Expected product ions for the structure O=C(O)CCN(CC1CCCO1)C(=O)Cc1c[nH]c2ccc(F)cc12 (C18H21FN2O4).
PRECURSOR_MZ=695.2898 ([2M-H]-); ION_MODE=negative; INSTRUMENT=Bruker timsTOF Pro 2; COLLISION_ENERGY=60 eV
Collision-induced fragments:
Peak: 172.098 / 100 | Peak: 174.036 / 70 | Peak: 275.120 / 42 | Peak: 146.041 / 19
